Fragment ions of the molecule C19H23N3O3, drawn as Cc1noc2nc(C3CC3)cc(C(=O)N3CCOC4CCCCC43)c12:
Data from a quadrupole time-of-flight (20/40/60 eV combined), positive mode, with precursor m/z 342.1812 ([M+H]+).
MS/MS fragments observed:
[116.0496:4] [159.0554:5] [177.0659:4] [187.0510:4] [200.0831:4] [202.0618:13] [202.0979:8] [203.0854:7] [217.0966:7] [244.1087:100] [342.1817:52]
CCS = 183.1
